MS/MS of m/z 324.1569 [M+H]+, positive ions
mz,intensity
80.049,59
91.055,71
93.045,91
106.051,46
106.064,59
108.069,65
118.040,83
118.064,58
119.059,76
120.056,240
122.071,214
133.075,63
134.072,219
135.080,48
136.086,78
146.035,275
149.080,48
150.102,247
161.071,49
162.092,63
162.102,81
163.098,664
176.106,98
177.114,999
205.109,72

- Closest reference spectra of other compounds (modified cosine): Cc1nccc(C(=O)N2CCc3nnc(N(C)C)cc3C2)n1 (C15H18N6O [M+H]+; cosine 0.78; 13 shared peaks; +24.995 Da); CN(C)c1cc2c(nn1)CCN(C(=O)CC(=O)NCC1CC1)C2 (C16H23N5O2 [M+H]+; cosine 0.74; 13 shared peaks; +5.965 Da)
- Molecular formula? C16H17N7O
- Peak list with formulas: 177.114 C9H13N4+, 163.098 C8H11N4+, 150.102 C8H12N3+, 146.035 C7H4N3O+, 120.056 C6H6N3+
- Report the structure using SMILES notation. CN(C)c1cc2c(nn1)CCN(C(=O)c1cn3cccnc3n1)C2
- Instrument: Bruker timsTOF Pro 2
- Which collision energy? 60 eV
- CCS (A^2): 177.8
